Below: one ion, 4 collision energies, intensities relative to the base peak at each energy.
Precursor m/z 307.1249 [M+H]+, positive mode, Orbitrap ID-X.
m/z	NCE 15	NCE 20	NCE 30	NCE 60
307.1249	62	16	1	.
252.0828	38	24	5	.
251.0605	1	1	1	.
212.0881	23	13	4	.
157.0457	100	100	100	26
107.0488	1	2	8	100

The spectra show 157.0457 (C8H7F2O+) as the strongest signal at low energy, with 107.0488 (C7H7O+) taking its place at high energy.
Formula	C16H16F2N2O2
Smiles	FC(F)Oc1ccc(CN2CC(Oc3ccncc3)C2)cc1
